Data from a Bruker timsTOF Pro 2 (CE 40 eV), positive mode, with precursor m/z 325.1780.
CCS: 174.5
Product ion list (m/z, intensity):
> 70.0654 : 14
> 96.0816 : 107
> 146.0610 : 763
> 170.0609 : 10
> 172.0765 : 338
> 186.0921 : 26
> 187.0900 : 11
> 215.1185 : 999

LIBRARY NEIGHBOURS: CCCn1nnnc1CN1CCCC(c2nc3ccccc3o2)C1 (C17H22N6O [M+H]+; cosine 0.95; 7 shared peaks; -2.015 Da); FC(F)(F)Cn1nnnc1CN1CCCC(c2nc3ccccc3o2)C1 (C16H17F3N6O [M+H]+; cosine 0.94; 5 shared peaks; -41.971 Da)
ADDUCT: [M+H]+
NEUTRAL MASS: 324.1699
CANDIDATE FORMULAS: C14H21FN6O2 (-0.9 ppm), C17H20N6O (+2.7 ppm), C11H22F2N6O3 (-4.4 ppm), C15H30FO2PS (+5.9 ppm), C15H30Cl2N2O (-8.6 ppm); 35 CHNOPSFCl formulas within 10 ppm
FORMULA: C17H20N6O
FRAGMENTS: 215.1185 C13H15N2O+; 172.0765 C11H10NO+; 146.0610 C9H8NO+
SMILES: c1ccc2oc(C3CCCN(Cc4nnnn4C4CC4)C3)nc2c1
NAME: 2-{1-[(1-cyclopropyl-1H-1,2,3,4-tetrazol-5-yl)methyl]piperidin-3-yl}-1,3-benzoxazole
